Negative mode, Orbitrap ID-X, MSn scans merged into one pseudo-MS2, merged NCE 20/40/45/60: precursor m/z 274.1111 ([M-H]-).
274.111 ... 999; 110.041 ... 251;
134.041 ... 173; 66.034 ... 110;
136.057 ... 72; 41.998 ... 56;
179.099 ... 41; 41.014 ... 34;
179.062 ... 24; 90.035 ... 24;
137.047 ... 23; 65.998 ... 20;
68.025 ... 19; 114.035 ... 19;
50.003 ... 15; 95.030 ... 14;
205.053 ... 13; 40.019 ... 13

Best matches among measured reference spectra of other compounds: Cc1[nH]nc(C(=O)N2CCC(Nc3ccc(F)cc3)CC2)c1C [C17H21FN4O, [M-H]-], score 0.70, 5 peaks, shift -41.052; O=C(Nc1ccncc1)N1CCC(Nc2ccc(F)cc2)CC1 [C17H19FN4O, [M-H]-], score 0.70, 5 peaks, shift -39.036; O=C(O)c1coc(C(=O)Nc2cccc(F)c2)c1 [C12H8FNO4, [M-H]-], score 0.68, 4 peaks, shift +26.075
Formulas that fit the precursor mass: C13H14FN5O (+0.5 ppm), C15H18ClN3 (-2.0 ppm), C13H22FNS2 (+2.2 ppm), C12H21NO4S (-2.7 ppm), C10H15F2N5O2 (-3.7 ppm); 7 CHNOPSFCl formulas within 5 ppm
Molecular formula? C13H14FN5O
Structural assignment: O=C(c1cn[nH]n1)N1CCN(c2ccc(F)cc2)CC1
